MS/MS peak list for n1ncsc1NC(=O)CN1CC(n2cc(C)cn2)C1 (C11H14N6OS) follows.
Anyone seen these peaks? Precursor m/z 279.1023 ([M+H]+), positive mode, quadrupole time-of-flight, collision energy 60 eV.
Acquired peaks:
s (above 30% of base peak)	84.9858 / 102.0125 / 114.0129 / 121.0766
m (5-30%)	94.0655 / 95.0608 / 127.9920
w (below 5%)	68.0497 / 71.9903 / 80.0499 / 83.0612 / 85.9699 / 140.0289
